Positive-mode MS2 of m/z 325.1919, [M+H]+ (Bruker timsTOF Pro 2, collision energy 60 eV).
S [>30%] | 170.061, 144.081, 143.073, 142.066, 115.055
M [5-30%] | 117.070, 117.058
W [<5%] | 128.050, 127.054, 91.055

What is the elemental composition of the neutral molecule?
C20H24N2O2
SMILES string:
O=C(Cc1cnc2ccccc2c1)N1CCC(C2CCOCC2)C1
